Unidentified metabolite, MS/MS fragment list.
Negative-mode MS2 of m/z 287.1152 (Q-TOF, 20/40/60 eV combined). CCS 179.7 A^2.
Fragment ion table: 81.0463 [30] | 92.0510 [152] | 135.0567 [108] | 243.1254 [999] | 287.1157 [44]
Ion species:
[M-H]-
Identify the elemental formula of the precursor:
C14H15N4O3-
Top-ranked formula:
C14H16N4O3
Rings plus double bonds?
9
What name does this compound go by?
2-methyl-6-{[1-(1-methyl-1H-pyrazol-4-yl)ethyl]carbamoyl}pyridine-3-carboxylic acid
Q: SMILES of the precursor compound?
Cc1nc(C(=O)NC(C)c2cnn(C)c2)ccc1C(=O)O
